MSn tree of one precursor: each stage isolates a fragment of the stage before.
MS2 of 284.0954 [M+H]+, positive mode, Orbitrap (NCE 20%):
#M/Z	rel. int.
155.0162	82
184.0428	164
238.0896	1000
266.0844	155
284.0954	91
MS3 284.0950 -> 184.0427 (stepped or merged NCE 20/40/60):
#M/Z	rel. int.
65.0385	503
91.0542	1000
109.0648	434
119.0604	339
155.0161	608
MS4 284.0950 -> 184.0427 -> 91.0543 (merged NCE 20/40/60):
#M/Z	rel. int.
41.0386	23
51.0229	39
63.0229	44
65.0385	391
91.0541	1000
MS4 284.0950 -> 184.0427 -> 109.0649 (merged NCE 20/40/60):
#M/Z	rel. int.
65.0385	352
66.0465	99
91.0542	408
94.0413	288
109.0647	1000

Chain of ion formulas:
C13H18NO4S+ -(C5H8O2)-> C8H10NO2S+ -(CH3NO2S)-> C7H7+
1. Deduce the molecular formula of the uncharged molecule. C13H17NO4S
2. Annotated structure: Cc1ccc(S(=O)(=O)N2CCCC(C(=O)O)C2)cc1
